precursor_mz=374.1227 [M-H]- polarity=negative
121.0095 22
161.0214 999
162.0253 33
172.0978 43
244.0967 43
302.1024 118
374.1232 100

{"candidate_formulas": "C12H26NO10P (+1.4 ppm), C17H20F3NO5 (+1.7 ppm), C10H18ClF4N9 (-2.7 ppm), C19H21NO7 (-4.9 ppm); 96 CHNOPSFCl formulas within 10 ppm", "formula": "C17H20F3NO5", "fragments": "244.0967 C12H13F3NO-; 172.0978 C8H14NO3-", "rdbe": "7", "name": "3-[N-(oxan-4-yl)-2-[3-(trifluoromethyl)phenoxy]acetamido]propanoic acid", "smiles": "O=C(O)CCN(C(=O)COc1cccc(C(F)(F)F)c1)C1CCOCC1", "instrument": "Bruker timsTOF Pro 2", "collision_energy": "stepped 20/40/60 eV", "ccs": "187.1"}
